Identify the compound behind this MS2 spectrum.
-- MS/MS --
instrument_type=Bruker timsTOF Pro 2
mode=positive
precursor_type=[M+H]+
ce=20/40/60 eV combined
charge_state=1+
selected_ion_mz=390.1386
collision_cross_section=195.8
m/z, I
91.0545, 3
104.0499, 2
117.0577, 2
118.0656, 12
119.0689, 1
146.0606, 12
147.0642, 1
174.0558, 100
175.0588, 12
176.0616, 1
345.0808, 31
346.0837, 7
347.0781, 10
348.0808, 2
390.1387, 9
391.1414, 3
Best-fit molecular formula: C20H21ClFN3O2. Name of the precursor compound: N-[2-(2-chloro-6-fluorophenyl)-2-(dimethylamino)ethyl]-2-oxo-1,2,3,4-tetrahydroquinoline-6-carboxamide. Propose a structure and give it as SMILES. c1cc(C(=O)NCC(c2c(F)cccc2Cl)N(C)C)cc2c1NC(=O)CC2.
